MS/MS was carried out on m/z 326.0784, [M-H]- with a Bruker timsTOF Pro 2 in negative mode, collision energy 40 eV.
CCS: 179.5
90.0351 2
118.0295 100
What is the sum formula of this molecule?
C14H15F2N3O2S
Functional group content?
phenol, alcohol, benzene ring, piperidine
Proposed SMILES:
Oc1ccc(-c2nnc(N3CCC(O)(C(F)F)CC3)s2)cc1
